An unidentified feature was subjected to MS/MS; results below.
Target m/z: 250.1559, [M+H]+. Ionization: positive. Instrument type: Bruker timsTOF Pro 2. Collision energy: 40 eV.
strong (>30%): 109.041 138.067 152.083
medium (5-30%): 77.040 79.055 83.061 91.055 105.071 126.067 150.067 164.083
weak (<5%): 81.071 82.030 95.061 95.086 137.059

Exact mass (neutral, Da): 249.1477. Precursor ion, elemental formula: C13H20N3O2+. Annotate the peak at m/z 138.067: C6H8N3O+. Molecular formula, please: C13H19N3O2. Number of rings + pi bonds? 6. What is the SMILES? COc1ccnc(N2CCCC3(CCO3)CC2)n1.
